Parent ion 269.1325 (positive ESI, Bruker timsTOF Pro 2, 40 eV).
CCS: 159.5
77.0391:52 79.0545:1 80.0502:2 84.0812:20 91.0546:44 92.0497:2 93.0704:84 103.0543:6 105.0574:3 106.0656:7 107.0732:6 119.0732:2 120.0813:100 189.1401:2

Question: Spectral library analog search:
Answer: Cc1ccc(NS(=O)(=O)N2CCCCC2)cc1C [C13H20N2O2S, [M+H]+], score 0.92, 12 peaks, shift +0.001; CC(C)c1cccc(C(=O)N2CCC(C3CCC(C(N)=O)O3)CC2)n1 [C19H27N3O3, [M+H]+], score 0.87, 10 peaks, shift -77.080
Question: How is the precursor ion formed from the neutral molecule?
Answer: [M+H]+
Question: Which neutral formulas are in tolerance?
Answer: C13H20N2O2S (+2.5 ppm), C12H22ClFO3 (+4.0 ppm), C15H21ClO2 (+8.3 ppm); 18 CHNOPSFCl formulas within 10 ppm
Question: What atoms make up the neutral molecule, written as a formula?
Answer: C13H20N2O2S
Question: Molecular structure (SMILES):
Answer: Cc1cc(C)cc(NS(=O)(=O)N2CCCCC2)c1
Question: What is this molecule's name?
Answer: N-(3,5-dimethylphenyl)piperidine-1-sulfonamide
